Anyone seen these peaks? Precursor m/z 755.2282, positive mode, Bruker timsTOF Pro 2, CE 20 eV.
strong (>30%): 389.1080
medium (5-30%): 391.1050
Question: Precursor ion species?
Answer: [2M+Na]+
Question: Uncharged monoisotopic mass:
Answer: 366.1184
Question: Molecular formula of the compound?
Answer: C16H22N4O2S2
